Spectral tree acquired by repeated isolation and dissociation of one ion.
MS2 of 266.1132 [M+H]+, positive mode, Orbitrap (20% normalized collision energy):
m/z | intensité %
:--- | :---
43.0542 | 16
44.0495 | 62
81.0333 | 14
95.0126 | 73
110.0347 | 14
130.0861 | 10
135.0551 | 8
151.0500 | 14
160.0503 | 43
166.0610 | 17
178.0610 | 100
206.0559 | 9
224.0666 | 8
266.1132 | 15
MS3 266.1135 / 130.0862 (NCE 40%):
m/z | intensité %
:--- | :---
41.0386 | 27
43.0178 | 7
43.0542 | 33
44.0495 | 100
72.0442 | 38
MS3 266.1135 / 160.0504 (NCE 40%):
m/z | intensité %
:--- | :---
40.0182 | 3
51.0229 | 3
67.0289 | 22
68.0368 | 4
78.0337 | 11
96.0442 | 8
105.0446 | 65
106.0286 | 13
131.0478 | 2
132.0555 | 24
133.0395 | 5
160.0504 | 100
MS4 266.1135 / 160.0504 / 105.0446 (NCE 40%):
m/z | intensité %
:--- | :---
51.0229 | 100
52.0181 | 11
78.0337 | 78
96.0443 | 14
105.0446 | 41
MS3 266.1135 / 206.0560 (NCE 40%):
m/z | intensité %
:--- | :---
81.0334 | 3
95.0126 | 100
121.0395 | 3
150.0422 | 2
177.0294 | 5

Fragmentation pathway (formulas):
C12H16N3O4+, minus C6H4N2O2 gives C6H12NO2+
C12H16N3O4+, minus C4H10O3 gives C8H6N3O+, minus C2HNO gives C6H5N2+
C12H16N3O4+, minus C3H8O gives C9H8N3O3+
formula	C12H15N3O4
smiles	CCCOCC(=O)NCc1noc(-c2ccco2)n1
